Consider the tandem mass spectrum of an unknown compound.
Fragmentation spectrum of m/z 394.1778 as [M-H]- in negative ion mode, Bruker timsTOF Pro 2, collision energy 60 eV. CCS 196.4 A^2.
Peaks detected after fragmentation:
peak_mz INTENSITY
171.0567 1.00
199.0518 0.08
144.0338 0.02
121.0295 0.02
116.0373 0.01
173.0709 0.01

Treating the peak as [M-H]- leaves a neutral of 394.1778 + 1.0073 = 395.1851 Da.
Q: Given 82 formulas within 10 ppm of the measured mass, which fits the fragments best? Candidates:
C15H25N9O2S -0.3 ppm, 100%
C22H25N3O4 +1.4 ppm, 100%
C19H26FN3O5 -1.4 ppm, 100%
Result: C22H25N3O4 (+1.4 ppm, RDBE 12). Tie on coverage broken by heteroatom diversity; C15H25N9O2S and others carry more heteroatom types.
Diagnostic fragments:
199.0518 C11H7N2O2-, loss of C11H17NO2
171.0567 C10H7N2O-, loss of C12H17NO3
The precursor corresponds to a C22H25N3O4 species with structure c1cccc2c(=O)[nH]c(CCC(=O)N(C)CCc3ccc(OC)c(OC)c3)nc12.
